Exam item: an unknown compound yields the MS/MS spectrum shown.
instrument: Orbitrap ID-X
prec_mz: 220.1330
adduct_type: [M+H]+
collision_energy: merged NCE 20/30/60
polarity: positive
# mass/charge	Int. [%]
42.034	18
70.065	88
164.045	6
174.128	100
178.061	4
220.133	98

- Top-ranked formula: C13H17NO2
- What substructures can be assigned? carboxylic acid, tertiary amine, benzene ring, piperidine
- Structure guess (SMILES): C1(C(=O)O)CC(c2ccccc2)CCN1C
